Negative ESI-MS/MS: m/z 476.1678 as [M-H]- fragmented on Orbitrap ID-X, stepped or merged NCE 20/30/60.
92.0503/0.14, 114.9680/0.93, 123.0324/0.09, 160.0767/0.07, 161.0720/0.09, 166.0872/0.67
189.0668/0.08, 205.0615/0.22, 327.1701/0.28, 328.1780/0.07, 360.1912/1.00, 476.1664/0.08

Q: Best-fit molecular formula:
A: C23H31N3O4S2
Q: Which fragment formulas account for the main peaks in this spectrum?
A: 360.1912 C19H26N3O4-; 166.0872 C9H12NO2-; 114.9680 C4H3S2-
Q: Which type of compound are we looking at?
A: Organic acids and derivatives > Carboxylic acids and derivatives > Amino acids, peptides, and analogues
Q: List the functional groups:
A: amide; thioether; benzene ring; thiophene
Q: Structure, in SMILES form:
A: CNC(=O)C(Cc1ccccc1)NC(=O)C(CC(C)C)C(CSc1cccs1)C(=O)NO
Q: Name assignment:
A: batimastat
